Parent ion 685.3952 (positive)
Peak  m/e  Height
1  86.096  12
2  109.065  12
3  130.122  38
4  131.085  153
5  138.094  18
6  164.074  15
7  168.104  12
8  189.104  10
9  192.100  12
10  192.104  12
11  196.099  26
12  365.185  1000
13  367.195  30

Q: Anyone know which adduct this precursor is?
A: [2M+H]+
Q: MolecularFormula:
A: C20H26N2O3
Q: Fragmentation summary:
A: 131.085 C10H11+
Q: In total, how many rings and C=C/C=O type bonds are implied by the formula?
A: 9
Q: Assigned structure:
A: COC(=O)C1CC12CCN(C(=O)NCc1ccc(C3CC3)cc1)CC2
Q: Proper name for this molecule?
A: methyl 6-{[(4-cyclopropylphenyl)methyl]carbamoyl}-6-azaspiro[2.5]octane-1-carboxylate
Q: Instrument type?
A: Bruker timsTOF Pro 2
Q: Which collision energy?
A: 60 eV
Q: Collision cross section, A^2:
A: 264.8
